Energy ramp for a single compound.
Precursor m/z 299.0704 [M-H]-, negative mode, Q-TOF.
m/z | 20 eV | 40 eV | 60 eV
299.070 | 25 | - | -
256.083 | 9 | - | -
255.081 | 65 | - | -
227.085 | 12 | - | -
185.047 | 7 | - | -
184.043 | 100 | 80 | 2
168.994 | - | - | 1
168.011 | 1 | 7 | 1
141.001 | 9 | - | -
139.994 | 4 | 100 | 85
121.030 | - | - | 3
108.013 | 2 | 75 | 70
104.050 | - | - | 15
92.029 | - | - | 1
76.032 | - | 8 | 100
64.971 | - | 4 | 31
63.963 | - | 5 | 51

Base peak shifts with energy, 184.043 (C8H10NO2S-) first, then 76.032 (C6H4-) at the top of the ramp.
Q: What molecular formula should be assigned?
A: C12H16N2O5S
Q: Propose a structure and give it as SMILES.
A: CC(NC(=O)c1ccc(S(=O)(=O)N(C)C)cc1)C(=O)O
